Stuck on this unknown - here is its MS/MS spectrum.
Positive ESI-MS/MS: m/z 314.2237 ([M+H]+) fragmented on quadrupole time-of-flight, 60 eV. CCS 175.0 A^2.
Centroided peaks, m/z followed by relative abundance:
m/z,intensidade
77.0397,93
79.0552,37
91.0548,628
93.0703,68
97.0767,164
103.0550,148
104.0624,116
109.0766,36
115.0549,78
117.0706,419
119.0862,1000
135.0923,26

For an [M+H]+ ion, the uncharged species has mass 314.2237 - 1.0073 = 313.2164 Da.
Mass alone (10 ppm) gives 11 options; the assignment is C19H27N3O, error +3.2 ppm, RDBE 8.
Explaining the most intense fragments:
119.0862 C9H11+, loss of C10H17N3O
117.0706 C9H9+, loss of C10H19N3O
104.0624 C8H8+, loss of C11H20N3O
103.0550 C8H7+, loss of C11H21N3O
97.0767 C5H9N2+, loss of C14H19NO
91.0548 C7H7+, loss of C12H21N3O; benzyl/tropylium
77.0397 C6H5+, loss of C13H23N3O; phenyl
Cleavage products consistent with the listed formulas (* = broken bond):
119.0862 *CCc1cccc(C)c1
117.0706 *CCc1cccc(C)c1
104.0624 *Cc1cccc(C)c1
103.0550 *Cc1cccc(C)c1
Top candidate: 2-[(2S,4R)-4-methoxy-1-[2-(3-methylphenyl)ethyl]pyrrolidin-2-yl]-4,5-dimethyl-1H-imidazole, C19H27N3O, SMILES COC1CC(c2nc(C)c(C)[nH]2)N(CCc2cccc(C)c2)C1
